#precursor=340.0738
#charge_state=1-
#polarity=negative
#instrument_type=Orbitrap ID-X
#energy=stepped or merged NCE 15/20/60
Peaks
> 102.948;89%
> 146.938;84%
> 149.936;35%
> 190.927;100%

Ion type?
[M+Cl]-
Formulas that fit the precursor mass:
C14H16ClN5O (+0.2 ppm), C17H17F2NS (-1.9 ppm), C12H12FN7O2 (+2.5 ppm); 23 CHNOPSFCl formulas within 5 ppm
Candidate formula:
C14H16ClN5O
